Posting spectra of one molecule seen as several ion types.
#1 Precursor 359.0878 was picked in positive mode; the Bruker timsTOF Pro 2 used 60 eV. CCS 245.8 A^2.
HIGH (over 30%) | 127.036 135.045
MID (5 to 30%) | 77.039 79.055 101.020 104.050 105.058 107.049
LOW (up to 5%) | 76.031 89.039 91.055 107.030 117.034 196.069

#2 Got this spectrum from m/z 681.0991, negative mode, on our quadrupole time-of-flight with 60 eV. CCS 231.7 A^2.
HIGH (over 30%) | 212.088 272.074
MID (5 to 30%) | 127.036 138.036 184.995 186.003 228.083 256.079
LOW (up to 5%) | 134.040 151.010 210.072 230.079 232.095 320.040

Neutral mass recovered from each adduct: 341.0540 from 359.0878 as [M+NH4]+, 341.0532 from 681.0991 as [2M-H]-.
Formula: C15H13F2NO4S
Fragments: from the [M+NH4]+ precursor, 127.036 C7H5F2+; 107.049 C7H7O+; 107.030 C7H4F+; 105.058 C7H7N+; 91.055 C7H7+
Name: 3-{[(2,6-difluorophenyl)methanesulfonamido]methyl}benzoic acid
Smiles: O=C(O)c1cccc(CNS(=O)(=O)Cc2c(F)cccc2F)c1
